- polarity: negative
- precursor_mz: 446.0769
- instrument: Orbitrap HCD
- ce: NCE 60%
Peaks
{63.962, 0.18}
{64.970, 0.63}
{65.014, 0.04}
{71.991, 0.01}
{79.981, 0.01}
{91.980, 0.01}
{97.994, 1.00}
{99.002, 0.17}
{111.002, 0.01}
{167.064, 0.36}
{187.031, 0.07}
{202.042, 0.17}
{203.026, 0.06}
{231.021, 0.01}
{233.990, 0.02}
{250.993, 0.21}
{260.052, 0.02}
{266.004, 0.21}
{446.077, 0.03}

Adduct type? [M-H]-
So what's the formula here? C21H22ClN3O2S2
Structure, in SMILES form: O=S(=O)(NCC1CCCN(c2nccs2)C1)c1cccc(-c2ccc(Cl)cc2)c1
